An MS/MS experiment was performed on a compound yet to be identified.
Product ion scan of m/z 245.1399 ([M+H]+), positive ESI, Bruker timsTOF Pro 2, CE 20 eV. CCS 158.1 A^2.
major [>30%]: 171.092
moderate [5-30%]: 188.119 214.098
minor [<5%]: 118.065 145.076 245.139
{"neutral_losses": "CH5N (methylamine) to 214.098", "formula": "C13H16N4O", "smiles": "CNC(=O)NC(C)c1nc(-c2ccccc2)c[nH]1"}
